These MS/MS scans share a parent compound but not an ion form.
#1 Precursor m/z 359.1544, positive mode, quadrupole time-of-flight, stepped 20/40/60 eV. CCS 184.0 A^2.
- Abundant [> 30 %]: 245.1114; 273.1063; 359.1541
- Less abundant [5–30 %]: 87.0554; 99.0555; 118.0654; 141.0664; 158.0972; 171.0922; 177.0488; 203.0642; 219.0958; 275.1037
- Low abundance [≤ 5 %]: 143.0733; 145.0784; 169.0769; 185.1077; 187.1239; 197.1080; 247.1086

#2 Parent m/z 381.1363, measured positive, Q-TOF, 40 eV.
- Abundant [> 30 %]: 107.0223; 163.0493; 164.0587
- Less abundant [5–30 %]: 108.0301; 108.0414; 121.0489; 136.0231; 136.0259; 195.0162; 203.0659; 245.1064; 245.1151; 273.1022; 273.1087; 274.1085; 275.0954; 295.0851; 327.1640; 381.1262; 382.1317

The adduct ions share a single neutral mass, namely 358.1471 from 359.1544 as [M+H]+; 358.1471 from 381.1363 as [M+Na]+.
{"formula": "C18H22N4O2S", "fragments": "from the [M+H]+ precursor, 273.1063 C15H17N2OS+, 245.1114 C14H17N2S+, 219.0958 C12H15N2S+, 141.0664 C6H9N2O2+, 87.0554 C3H7N2O+", "smiles": "CC(Sc1nccn1-c1ccccc1C(C)C)C(=O)N1CCNC1=O"}
